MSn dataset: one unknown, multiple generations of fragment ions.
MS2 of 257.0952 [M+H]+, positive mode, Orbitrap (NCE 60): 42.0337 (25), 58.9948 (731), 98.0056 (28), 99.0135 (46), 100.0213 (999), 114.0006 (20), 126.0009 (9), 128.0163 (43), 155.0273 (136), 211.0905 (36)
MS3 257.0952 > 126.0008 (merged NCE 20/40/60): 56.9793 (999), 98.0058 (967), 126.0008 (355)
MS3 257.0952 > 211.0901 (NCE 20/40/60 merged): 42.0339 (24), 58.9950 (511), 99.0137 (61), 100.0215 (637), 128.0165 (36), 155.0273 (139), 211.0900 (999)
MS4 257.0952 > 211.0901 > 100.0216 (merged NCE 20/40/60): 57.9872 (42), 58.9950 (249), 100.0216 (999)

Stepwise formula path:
C11H17N2O3S+ -(C6H13NO2)-> C5H4NOS+
C11H17N2O3S+ -(CH2O2)-> C10H15N2OS+ -(C6H9NO)-> C4H6NS+
Formula: C11H16N2O3S
Smiles: Cc1ncc(C(=O)NC(CC(C)C)C(=O)O)s1
